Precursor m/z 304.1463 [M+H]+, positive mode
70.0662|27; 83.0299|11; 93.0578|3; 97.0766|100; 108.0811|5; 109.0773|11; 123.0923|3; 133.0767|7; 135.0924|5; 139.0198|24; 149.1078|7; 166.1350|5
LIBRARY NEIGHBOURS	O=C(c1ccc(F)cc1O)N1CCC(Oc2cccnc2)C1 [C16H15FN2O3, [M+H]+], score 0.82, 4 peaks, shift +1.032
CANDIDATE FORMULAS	C17H22NO2P (+0.7 ppm), C16H18FN3O2 (+2.4 ppm), C11H19ClFN7 (+5.2 ppm), C19H17N3O (+6.1 ppm); 27 CHNOPSFCl formulas within 10 ppm
FORMULA	C16H18FN3O2
PRECURSOR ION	C16H19FN3O2+
FRAGMENTS	149.1078 C9H13N2+, 139.0198 C7H4FO2+, 97.0766 C5H9N2+, 83.0299 C5H4F+, 70.0662 C4H8N+
SMILES	Cc1c(C2CCCN2C(=O)c2c(O)cccc2F)cnn1C
INSTRUMENT	Bruker timsTOF Pro 2
COLLISION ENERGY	60 eV
CCS	172.3
